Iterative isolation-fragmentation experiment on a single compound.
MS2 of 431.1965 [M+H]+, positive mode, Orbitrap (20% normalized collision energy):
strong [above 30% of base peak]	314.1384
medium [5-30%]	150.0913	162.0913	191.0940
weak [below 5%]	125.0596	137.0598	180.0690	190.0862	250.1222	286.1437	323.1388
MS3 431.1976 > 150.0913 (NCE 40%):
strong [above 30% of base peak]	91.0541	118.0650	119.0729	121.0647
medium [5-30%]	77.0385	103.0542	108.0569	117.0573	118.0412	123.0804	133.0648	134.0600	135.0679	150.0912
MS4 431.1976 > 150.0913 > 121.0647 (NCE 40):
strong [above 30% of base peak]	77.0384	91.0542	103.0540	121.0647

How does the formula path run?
C26H27N2O4+ -(C17H15NO3)-> C9H12NO+ -(CH3N)-> C8H9O+
FORMULA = C26H26N2O4
SMILES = COc1ccc(C(CNC(=O)COc2ccccc2OC)c2c[nH]c3ccccc23)cc1
